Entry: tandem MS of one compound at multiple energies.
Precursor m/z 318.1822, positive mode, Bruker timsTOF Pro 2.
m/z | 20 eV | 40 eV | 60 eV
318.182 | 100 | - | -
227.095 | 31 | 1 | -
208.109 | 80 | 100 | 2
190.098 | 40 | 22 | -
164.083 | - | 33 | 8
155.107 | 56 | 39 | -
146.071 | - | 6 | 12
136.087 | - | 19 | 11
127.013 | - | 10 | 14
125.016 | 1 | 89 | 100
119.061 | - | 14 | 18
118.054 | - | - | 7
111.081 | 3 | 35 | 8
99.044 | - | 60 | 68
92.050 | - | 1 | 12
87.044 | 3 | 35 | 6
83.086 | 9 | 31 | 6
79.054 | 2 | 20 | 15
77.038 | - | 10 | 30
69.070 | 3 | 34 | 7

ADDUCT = [M+H]+
FORMULA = C17H23N3O3
SMILES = C=C(C)CC(C)C(=O)Nc1cc(-c2ccoc2C)nn1CCO
